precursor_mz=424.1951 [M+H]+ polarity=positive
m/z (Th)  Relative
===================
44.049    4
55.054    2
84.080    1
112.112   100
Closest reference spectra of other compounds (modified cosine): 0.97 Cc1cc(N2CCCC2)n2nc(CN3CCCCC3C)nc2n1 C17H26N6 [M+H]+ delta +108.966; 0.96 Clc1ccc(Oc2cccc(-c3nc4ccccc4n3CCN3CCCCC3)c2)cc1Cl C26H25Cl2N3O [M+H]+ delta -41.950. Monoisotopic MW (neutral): 423.1882. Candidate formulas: C20H24F3N5O2 (-0.9 ppm), C16H31FN5O3PS (+2.1 ppm), C17H25F4N5O3 (-3.6 ppm), C24H32Cl2FN (-4.2 ppm); 62 CHNOPSFCl formulas within 5 ppm. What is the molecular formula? C20H24F3N5O2. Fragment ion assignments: 112.112 C7H14N+, 44.049 C2H6N+. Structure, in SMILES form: CC1CCCCN1CC(=O)Nc1ccc(F)c(NC(=O)c2cnn(C)c2C(F)F)c1. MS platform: Orbitrap ID-X. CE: NCE 45.
